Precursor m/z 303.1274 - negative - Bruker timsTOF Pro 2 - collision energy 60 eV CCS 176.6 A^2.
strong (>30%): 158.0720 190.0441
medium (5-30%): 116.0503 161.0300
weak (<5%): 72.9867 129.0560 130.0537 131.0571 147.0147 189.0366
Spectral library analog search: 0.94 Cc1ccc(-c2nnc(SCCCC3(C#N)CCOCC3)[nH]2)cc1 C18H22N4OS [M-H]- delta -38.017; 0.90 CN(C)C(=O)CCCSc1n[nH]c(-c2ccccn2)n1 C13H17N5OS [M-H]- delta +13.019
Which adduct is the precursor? [M-H]-
Formula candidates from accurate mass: C10H20F4N4S (+0.6 ppm), C15H20N4OS (-3.6 ppm), C15H17FN4O2 (+3.7 ppm), C18H16N4O (+7.4 ppm), C13H25N2O2PS (-9.1 ppm); 35 CHNOPSFCl formulas within 10 ppm
Formula: C15H20N4OS
Write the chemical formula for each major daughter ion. 190.0441 C9H8N3S-, 158.0720 C9H8N3-
Neutral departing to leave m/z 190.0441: C6H11NO
Suggested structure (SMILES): Cc1ccc(-c2nnc(SCCCC(=O)N(C)C)[nH]2)cc1
